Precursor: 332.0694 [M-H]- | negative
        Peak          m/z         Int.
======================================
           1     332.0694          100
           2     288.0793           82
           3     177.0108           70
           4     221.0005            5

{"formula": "C17H16ClNO4", "precursor_ion": "C17H15ClNO4-", "fragments": "288.0793 C16H15ClNO2-, 177.0108 C10H6ClO-", "neutral_losses": "CO2 (carbon dioxide) to 288.0793", "smiles": "O=C(O)C1CCCN(C(=O)c2ccc(-c3ccccc3Cl)o2)C1", "instrument": "Orbitrap ID-X", "collision_energy": "NCE 20"}
